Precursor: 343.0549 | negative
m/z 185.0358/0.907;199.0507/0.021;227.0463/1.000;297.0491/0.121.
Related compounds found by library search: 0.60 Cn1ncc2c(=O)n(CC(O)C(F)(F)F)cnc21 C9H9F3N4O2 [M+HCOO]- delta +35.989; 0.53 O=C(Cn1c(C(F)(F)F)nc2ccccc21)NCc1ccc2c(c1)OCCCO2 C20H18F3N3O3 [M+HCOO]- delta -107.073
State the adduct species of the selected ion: [M+HCOO]-
From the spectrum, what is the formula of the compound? C13H9F3N2O3
Parent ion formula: C14H10F3N2O5-
What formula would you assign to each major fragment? 297.0491 C13H8F3N2O3-; 227.0463 C12H7N2O3-; 185.0358 C10H5N2O2-
How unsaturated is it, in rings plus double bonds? 9
Structure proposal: O=c1c2oc3ccccc3c2ncn1CC(O)C(F)(F)F
Instrument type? Bruker timsTOF Pro 2
Collision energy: 20 eV
Collision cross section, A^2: 179.2
